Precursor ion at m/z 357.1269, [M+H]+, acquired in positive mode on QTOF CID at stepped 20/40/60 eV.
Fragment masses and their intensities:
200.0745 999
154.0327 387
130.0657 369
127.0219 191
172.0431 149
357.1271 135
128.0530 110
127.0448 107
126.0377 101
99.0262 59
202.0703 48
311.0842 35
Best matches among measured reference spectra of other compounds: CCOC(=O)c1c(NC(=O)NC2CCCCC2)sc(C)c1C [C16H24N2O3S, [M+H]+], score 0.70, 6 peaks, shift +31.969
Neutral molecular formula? C19H20N2O3S
State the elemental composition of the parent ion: C19H21N2O3S+
Annotated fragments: 200.0745 C9H14NO2S+; 154.0327 C7H8NOS+; 130.0657 C9H8N+
Are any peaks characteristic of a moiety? 130.0657 = indolylmethyl (quinolinium)
What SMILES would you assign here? C(C)OC(=O)c1c(NC(=O)Cc2c[nH]c3ccccc23)sc(C)c1C
